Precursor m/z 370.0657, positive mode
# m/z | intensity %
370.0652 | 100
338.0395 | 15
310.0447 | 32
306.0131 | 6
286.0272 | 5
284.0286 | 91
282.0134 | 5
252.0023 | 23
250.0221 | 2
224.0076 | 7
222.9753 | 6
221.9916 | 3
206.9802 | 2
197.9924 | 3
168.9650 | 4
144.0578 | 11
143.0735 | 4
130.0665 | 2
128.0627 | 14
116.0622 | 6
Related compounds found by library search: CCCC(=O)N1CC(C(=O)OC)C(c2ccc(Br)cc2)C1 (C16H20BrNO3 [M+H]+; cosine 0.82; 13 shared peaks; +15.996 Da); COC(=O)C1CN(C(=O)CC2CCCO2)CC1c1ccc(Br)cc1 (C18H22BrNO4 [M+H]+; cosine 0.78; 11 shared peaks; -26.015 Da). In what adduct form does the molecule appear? [M+H]+. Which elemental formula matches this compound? C16H20BrNO4. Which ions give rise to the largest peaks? 310.0447 C14H17BrNO2+; 284.0286 C12H15BrNO2+; 252.0023 C11H11BrNO+. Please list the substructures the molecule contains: ester; amide; methoxy; benzene ring; pyrrolidine; aryl bromide. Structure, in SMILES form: COC(=O)C1CN(C(=O)C(C)OC)CC1c1ccc(Br)cc1. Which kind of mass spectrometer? Bruker timsTOF Pro 2. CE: stepped 20/40/60 eV. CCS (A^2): 178.8.
